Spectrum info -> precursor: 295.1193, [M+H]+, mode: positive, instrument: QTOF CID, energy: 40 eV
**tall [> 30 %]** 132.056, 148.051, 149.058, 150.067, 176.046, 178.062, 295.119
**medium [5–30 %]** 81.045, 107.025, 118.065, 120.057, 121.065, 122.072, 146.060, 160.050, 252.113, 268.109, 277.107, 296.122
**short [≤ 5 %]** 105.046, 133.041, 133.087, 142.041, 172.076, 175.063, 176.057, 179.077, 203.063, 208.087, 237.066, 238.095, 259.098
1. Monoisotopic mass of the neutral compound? 294.1117
2. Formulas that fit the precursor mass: C16H14N4O2 (+1.2 ppm), C8H18N6O4S (+3.4 ppm), C9H11FN10O (+6.4 ppm); 31 CHNOPSFCl formulas within 10 ppm
3. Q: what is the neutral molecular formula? C16H14N4O2
4. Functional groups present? amide; benzene ring; pyridine; imidazole
5. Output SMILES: Cn1cnc2[nH]c(=O)cc(C(=O)N3Cc4ccccc4C3)c21
